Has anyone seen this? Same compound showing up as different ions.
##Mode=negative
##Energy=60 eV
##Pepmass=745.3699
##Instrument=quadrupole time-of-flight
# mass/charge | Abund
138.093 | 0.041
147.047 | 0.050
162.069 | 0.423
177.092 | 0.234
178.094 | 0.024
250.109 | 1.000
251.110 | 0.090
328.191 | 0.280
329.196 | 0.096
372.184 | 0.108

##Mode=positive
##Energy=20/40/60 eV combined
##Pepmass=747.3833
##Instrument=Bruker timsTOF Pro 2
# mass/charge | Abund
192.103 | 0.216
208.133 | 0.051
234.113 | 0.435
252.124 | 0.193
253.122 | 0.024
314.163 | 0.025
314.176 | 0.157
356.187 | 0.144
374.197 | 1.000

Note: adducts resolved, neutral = 373.1886 from 745.3699 as [2M-H]-; 373.1880 from 747.3833 as [2M+H]+.
1. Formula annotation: C21H27NO5
2. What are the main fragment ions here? from the [2M+H]+ precursor, 374.197 C21H28NO5+, 314.176 C19H24NO3+, 252.124 C13H18NO4+, 234.113 C13H16NO3+, 192.103 C11H14NO2+
3. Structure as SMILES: COc1cc2c(cc1OC)C(CC(=O)O)N(C(=O)CC1C=CCCC1)CC2
